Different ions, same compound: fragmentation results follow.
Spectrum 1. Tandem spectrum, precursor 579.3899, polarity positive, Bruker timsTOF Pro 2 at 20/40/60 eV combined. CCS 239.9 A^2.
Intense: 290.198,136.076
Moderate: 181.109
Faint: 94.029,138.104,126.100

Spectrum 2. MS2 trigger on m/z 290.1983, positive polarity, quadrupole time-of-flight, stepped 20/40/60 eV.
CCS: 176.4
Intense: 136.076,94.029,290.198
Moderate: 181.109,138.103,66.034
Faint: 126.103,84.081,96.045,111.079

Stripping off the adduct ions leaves 289.1913 from 579.3899 as [2M+H]+, 289.1910 from 290.1983 as [M+H]+.
{"formula": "C15H23N5O", "fragments": "from the [M+H]+ precursor, 181.109 C8H13N4O+; 138.103 C7H12N3+; 136.076 C8H10NO+; 94.029 C5H4NO+; 66.034 C4H4N+", "name": "N-{[4-methyl-5-(propan-2-yl)-4H-1,2,4-triazol-3-yl]methyl}-1-(propan-2-yl)-1H-pyrrole-2-carboxamide", "smiles": "CC(C)c1nnc(CNC(=O)c2cccn2C(C)C)n1C"}
